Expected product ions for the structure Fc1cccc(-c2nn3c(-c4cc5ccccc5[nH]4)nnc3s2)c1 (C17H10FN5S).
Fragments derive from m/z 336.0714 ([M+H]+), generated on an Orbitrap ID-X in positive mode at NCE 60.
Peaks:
143.0599 100
116.0490 16 C8H6N+
142.0522 13
139.0008 12
